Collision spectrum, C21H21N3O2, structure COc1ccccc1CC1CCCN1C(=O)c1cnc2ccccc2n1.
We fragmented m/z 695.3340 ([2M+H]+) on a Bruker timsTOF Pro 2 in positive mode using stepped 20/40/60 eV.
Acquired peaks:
121.0671 9
122.0693 16
129.0459 8 C8H5N2+
147.0811 9 C10H11O+
174.0650 17 C9H8N3O+
240.1148 10 C14H14N3O+
348.1710 100 C21H22N3O2+
CCS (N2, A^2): 244.6
